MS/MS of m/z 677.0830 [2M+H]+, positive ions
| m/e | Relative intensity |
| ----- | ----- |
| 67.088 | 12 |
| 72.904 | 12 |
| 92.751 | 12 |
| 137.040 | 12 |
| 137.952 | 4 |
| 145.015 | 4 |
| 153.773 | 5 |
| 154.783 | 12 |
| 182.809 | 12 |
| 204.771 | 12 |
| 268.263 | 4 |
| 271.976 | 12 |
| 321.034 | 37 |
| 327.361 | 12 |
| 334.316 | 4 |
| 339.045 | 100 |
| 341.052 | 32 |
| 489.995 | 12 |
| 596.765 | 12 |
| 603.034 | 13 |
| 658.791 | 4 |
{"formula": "C14H11FN2O5S", "groups": "carboxylic acid; amide; aniline nitrogen; sulfonamide; benzene ring; aryl fluoride", "smiles": "NC(=O)c1ccc(NS(=O)(=O)c2ccc(C(=O)O)cc2)c(F)c1", "instrument": "Bruker timsTOF Pro 2", "collision_energy": "20 eV", "ccs": "227.3"}
